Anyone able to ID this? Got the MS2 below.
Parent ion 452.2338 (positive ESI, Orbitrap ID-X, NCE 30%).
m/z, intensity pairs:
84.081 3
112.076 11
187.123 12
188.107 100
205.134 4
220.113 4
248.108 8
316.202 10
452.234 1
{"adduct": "[M+H]+", "formula": "C26H30FN3O3", "smiles": "O=C(NC(CN1CCCC1=O)c1ccccc1)C1CCCN(C(=O)Cc2ccc(F)cc2)C1"}
